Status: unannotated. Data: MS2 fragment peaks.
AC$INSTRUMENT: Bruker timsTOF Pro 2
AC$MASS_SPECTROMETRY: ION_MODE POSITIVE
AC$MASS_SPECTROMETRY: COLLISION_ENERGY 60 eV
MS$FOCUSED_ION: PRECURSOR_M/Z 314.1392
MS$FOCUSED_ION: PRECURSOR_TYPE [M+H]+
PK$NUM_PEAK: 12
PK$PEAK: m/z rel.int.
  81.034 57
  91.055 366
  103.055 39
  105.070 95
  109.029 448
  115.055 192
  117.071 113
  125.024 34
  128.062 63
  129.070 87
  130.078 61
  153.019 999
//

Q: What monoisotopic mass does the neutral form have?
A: 313.1314
Q: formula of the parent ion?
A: C18H20NO4+
Q: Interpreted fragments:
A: 153.019 C7H5O4+, 129.070 C10H9+, 128.062 C10H8+, 117.071 C9H9+, 115.055 C9H7+, 109.029 C6H5O2+, 105.070 C8H9+, 91.055 C7H7+
Q: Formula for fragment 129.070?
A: C10H9+
Q: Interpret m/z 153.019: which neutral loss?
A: C11H15N
Q: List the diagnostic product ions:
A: 91.055 = benzyl/tropylium
Q: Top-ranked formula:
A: C18H19NO4
Q: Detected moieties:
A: carboxylic acid, amide, benzene ring, furan
Q: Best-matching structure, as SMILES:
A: Cc1cc(C(=O)O)oc1C(=O)NCC(c1ccccc1)C1CC1
